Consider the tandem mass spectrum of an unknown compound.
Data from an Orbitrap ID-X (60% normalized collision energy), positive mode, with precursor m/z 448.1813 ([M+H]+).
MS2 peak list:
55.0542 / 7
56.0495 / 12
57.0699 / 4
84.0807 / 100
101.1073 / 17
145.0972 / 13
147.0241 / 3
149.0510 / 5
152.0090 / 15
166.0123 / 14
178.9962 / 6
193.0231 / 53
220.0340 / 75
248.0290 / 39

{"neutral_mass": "447.1740", "precursor_ion": "C21H27FN5O3S+", "fragments": "248.0290 C11H7FN3OS+; 220.0340 C10H7FN3S+; 84.0807 C5H10N+", "diagnostic_ions": "84.0807 = tetrahydropyridinium (piperidine type); 57.0699 = butyl cation", "formula": "C21H26FN5O3S", "rdbe": "11", "groups": "phenol, tertiary amine, carbamate, benzene ring, piperidine, thiazole, aryl fluoride", "smiles": "CC(C)(C)OC(=O)NC1CCN(C(c2cccc(F)c2)c2sc3ncnn3c2O)CC1"}
